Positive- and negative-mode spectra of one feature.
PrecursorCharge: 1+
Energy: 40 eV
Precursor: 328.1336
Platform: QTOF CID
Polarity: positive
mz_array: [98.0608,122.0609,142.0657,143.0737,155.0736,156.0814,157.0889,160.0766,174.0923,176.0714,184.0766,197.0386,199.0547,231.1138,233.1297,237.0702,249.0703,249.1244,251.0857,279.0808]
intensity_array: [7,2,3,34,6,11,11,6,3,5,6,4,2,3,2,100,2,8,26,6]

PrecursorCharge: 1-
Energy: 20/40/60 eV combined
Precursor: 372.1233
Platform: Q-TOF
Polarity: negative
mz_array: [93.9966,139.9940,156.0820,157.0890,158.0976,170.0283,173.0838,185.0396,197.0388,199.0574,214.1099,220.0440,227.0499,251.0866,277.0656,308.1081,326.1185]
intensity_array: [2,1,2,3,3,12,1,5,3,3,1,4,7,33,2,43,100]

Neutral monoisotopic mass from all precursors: 327.1263 from 328.1336 as [M+H]+; 327.1251 from 372.1233 as [M+HCOO]-.
Formula	C14H21N3O4S
Fragments	from the [M+H]+ precursor, 251.0857 C12H15N2O2S+, 237.0702 C11H13N2O2S+, 157.0889 C11H11N+, 156.0814 C11H10N+, 143.0737 C10H9N+
Name	rac-2-[(3R,4S)-4-hydroxy-1-[4-(methylsulfamoyl)phenyl]pyrrolidin-3-yl]-N-methylacetamide
Smiles	CNC(=O)CC1CN(c2ccc(S(=O)(=O)NC)cc2)CC1O
